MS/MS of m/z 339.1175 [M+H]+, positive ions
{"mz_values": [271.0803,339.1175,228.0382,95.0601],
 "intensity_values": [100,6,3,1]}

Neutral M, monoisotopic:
338.1103
Candidate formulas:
C14H13F3N6O (-0.2 ppm), C14H21F2O5P (+2.2 ppm), C17H12F2N6 (+3.2 ppm), C11H23ClN6S2 (-3.5 ppm); 41 CHNOPSFCl formulas within 5 ppm
Predicted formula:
C14H13F3N6O
How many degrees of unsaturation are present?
10
What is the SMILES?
Cn1nc(C(F)(F)F)c2cc(C(=O)NCCn3cccn3)cnc21
Instrument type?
Orbitrap ID-X
Collision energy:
NCE 20
